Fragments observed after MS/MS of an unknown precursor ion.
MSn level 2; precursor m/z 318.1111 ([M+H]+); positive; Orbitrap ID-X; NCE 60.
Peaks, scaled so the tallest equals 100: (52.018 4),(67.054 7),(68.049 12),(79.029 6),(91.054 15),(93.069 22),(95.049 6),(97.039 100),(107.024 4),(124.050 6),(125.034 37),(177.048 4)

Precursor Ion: C15H17ClN5O+
Fragments: 124.050 C5H6N3O+; 95.049 C6H7O+; 93.069 C7H9+; 91.054 C7H7+; 79.029 C4H3N2+; 68.049 C4H6N+; 67.054 C5H7+; 52.018 C3H2N+
Formula: C15H16ClN5O
Groups: amide; piperidine; pyrrolidine; pyrazole; aryl chloride
Smiles: O=C(c1cnccn1)N1C2CCC1CC(n1cc(Cl)cn1)C2
